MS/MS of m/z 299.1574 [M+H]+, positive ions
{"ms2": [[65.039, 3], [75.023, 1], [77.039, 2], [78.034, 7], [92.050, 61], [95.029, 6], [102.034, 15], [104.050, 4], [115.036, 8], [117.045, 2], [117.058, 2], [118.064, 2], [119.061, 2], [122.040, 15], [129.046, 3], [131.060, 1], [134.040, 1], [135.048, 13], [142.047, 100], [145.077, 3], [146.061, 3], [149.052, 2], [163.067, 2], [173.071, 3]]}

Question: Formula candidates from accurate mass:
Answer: C15H20F2N2O2 (+2.8 ppm), C8H17F3N8O (+8.0 ppm), C12H24F2N2O2S (-8.5 ppm); 25 CHNOPSFCl formulas within 10 ppm
Question: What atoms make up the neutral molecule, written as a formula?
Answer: C15H20F2N2O2
Question: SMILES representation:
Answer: CCC1(C)COCCN1C(=O)C(F)(F)c1ncccc1C
Question: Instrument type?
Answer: Bruker timsTOF Pro 2
Question: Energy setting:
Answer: 60 eV
Question: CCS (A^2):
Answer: 163.5
